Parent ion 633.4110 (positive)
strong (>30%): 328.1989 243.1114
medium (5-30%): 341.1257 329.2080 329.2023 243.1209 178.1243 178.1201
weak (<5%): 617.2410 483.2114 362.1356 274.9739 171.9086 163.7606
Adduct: [2M+Na]+
Formula: C17H27N3O2
Precursor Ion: C34H54N6NaO4+
Groups: tertiary amine; urea; piperidine; furan
Smiles: C1CCCCN1C(CNC(=O)N(C)C1CCC1)c1ccco1
Name: 3-cyclobutyl-1-[2-(furan-2-yl)-2-(piperidin-1-yl)ethyl]-3-methylurea
Instrument: Bruker timsTOF Pro 2
Collision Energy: 60 eV
Ccs: 251.5
